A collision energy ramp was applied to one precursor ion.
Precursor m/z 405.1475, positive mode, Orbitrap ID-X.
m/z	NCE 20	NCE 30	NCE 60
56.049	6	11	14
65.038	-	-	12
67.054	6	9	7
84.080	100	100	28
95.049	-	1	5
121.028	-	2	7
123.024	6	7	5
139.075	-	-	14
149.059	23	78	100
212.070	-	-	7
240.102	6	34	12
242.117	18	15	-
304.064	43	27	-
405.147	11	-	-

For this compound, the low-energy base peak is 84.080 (C5H10N+) and the high-energy base peak is 149.059 (C9H9O2+).
Which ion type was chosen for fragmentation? [M+H]+
Which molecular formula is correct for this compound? C20H24N2O5S
Which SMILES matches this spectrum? CCOc1cccc(C(=O)Nc2ccc(S(=O)(=O)NCC3CCCO3)cc2)c1
